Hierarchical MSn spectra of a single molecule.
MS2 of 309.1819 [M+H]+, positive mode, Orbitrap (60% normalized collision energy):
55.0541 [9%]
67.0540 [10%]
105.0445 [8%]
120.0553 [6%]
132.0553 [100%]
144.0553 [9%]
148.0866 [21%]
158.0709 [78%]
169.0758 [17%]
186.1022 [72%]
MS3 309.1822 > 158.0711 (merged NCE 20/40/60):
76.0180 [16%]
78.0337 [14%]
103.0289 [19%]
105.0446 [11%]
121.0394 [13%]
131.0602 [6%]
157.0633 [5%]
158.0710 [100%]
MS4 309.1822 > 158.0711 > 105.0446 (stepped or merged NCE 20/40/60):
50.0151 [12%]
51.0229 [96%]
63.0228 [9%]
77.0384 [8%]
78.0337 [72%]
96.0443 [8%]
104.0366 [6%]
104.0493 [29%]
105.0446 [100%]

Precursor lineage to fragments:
C17H21N6+ -(C8H13N3)-> C9H8N3+ -(C3H3N)-> C6H5N2+
Determine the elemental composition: C17H20N6
Resolved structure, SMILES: N1(c2ncccc2C#N)CCCC(N(C)c2ncc(C)cn2)C1
